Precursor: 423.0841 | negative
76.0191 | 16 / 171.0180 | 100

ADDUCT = [M+Cl]-
FORMULA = C19H15F3N4O2
FRAGMENTS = 171.0180 C7H2F3N2-
SMILES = c1(C(=O)Nc2cccc(CN3CCCC3=O)c2)cnc(C(F)(F)F)c(C#N)c1
INSTRUMENT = Orbitrap ID-X
COLLISION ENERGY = NCE 60%
